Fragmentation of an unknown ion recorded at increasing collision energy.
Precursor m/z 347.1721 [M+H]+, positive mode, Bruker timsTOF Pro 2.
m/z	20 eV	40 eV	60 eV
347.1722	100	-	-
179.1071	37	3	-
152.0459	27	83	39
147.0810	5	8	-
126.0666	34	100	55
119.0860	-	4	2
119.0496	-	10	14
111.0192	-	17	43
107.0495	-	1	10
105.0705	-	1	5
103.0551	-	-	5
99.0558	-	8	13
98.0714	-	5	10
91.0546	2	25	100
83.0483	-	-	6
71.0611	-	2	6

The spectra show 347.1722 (C17H23N4O4+) as the strongest signal at low energy, with 91.0546 (C7H7+) taking its place at high energy.
Molecular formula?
C17H22N4O4
Translate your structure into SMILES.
CCOc1ccc(C(COC)NC(=O)Nc2cncnc2OC)cc1
